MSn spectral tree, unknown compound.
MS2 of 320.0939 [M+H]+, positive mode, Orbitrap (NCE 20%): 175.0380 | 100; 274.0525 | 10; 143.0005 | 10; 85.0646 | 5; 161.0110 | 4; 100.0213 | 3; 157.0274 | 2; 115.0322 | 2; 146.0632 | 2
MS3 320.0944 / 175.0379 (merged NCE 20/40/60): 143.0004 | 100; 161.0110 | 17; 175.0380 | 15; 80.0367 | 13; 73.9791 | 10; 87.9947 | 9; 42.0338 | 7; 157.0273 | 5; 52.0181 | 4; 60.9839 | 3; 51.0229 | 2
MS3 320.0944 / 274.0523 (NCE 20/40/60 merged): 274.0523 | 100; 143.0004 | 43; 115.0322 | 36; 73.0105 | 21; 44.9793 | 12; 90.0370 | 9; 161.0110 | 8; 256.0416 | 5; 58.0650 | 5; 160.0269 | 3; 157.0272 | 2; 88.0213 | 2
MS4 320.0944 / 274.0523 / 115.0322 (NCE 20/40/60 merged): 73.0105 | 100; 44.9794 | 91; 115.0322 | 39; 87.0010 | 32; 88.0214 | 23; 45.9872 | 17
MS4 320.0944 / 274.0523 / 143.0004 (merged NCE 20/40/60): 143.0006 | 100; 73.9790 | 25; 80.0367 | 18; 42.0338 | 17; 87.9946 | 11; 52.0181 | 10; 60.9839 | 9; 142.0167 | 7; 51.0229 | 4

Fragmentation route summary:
C11H19ClN5O2S+, minus C6H11NOS gives C5H8ClN4O+
C11H19ClN5O2S+, minus C2H6O gives C9H13ClN5OS+, minus C5H6ClN3O gives C4H7N2S+
C11H19ClN5O2S+, minus C2H6O gives C9H13ClN5OS+, minus C4H9N3S gives C5H4ClN2O+
1. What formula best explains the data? C11H18ClN5O2S
2. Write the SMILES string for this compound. CCOCCCNC(=S)NNC(=O)c1nn(C)cc1Cl
3. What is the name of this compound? 2-[(4-chloro-1-methyl-1H-pyrazol-3-yl)carbonyl]-N-(3-ethoxypropyl)hydrazinecarbothioamide
